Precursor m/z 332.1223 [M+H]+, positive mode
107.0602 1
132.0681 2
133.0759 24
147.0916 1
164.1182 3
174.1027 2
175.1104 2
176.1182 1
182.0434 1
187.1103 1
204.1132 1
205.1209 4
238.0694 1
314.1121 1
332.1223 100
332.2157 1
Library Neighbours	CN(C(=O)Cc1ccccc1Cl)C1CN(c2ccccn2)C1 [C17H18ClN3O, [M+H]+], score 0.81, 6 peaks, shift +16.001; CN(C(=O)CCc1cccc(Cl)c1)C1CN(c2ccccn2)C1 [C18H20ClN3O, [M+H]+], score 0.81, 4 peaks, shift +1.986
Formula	C17H18FN3OS
Precursor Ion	C17H19FN3OS+
Fragments	205.1209 C11H15N3O+; 133.0759 C8H9N2+
Groups	amide, thioether, benzene ring, pyridine, aryl fluoride
Smiles	c1cccc(N2CC(N(C)C(=O)CSc3ccc(F)cc3)C2)n1
Instrument	Orbitrap ID-X
Collision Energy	NCE 20
